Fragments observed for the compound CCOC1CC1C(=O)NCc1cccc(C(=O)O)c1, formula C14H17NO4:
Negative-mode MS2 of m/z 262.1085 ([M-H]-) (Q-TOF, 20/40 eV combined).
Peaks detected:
abundant (> 30 %): 262.108 [C14H16NO4-]; 162.091 [C10H12NO-]; 190.087 [C11H12NO2-]. less abundant (5–30 %): 188.069; 82.029 [C4H4NO-]; 104.051 [C7H6N-]; 218.117 [C13H16NO2-]; 128.073 [C6H10NO2-]; 133.066.
